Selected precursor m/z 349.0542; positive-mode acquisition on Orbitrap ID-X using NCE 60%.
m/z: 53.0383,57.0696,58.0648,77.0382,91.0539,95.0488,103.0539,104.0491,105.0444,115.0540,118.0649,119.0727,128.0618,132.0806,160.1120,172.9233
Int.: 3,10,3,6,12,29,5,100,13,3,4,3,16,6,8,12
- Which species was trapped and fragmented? [M+H]+
- From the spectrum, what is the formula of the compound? C16H17BrN2O2
- Resolved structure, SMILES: CCCCC(=NNC(=O)c1ccc(Br)o1)c1ccccc1
